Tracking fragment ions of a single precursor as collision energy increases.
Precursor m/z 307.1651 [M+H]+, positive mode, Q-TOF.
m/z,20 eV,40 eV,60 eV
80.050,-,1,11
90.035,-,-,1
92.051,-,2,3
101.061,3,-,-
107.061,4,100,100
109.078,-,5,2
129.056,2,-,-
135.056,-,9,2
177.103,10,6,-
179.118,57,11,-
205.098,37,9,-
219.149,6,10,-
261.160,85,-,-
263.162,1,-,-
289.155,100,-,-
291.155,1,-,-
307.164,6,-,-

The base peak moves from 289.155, C16H21N2O3+, at the lowest energy to 107.061, C6H7N2+, at the highest.
{"fragments": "289.155 C16H21N2O3+, 261.160 C15H21N2O2+, 205.098 C11H13N2O2+, 179.118 C10H15N2O+, 107.061 C6H7N2+, 80.050 C5H6N+", "formula": "C16H22N2O4", "smiles": "CC(C)C(=O)Nc1ccc(NC(=O)CC(C)(C)C(=O)O)cc1", "name": "2,2-dimethyl-3-{[4-(2-methylpropanamido)phenyl]carbamoyl}propanoic acid"}
